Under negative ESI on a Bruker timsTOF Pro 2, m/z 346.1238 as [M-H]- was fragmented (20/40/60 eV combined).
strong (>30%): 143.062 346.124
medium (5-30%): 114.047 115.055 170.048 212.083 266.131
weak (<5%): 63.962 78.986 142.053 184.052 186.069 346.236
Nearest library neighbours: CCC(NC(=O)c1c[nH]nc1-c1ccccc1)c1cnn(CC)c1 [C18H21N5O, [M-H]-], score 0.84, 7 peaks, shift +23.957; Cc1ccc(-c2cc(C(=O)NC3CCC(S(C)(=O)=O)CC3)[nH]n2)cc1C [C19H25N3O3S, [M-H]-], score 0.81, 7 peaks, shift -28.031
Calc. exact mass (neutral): 347.1304
Determine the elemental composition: C17H21N3O3S
Which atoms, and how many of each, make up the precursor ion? C17H20N3O3S-
Major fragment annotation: 266.131 C16H16N3O-; 212.083 C12H10N3O-; 143.062 C9H7N2-
Groups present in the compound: amide, sulfone, benzene ring, pyrazole
Structure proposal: CS(=O)(=O)C1CCCC(NC(=O)c2c[nH]nc2-c2ccccc2)C1
